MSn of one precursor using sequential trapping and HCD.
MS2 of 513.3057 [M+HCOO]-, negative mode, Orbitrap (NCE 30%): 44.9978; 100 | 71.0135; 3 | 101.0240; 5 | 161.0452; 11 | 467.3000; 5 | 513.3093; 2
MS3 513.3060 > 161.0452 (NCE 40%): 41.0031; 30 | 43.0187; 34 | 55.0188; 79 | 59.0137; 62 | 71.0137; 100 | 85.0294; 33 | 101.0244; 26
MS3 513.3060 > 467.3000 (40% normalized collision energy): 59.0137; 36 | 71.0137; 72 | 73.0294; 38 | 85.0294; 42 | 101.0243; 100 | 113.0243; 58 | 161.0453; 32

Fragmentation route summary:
C27H45O9- -(C21H36O4)-> C6H9O5-
C27H45O9- -(CH2O2)-> C26H43O7-
Formula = C26H44O7
Class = Lipids and lipid-like molecules > Prenol lipids > Terpene glycosides
Np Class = Terpenoids / Diterpenoids
Smiles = CC1(O)CC23CCC4C(C)(C)C(OC5OC(CO)C(O)C(O)C5O)CCC4(C)C2CCC1C3
Reported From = Smallanthus macvaughii
